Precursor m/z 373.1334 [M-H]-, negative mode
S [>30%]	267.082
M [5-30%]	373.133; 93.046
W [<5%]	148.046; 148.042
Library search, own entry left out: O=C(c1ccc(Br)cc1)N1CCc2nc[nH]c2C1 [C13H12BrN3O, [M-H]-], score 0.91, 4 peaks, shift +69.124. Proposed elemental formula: C18H22N4O3S. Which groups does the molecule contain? amide, sulfonamide, benzene ring, piperidine. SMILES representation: c1(CCNC(=O)c2cccc(S(=O)(=O)N3CCCCC3)c2)cnccn1. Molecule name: 3-(piperidine-1-sulfonyl)-N-[2-(pyrazin-2-yl)ethyl]benzamide. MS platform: Bruker timsTOF Pro 2. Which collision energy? 20/40/60 eV combined. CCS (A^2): 188.5.
